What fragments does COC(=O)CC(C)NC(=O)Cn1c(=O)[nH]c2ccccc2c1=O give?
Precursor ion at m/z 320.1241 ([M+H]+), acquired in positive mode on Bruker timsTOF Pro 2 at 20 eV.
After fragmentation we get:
|mass/charge|rel. int.|Annotation|
|:-:|:-:|:-:|
|69.0337|3|C4H5O+|
|118.0867|29|C5H12NO2+|
|146.0242|5|C8H4NO2+|
|175.0509|83|C9H7N2O2+|
|202.0621|4|C10H8N3O2+|
|203.0456|100|C10H7N2O3+|
|220.0722|19|C10H10N3O3+|
|246.0871|2|C12H12N3O3+|
|288.0986|22|C14H14N3O4+|
|320.1252|6|C15H18N3O5+|
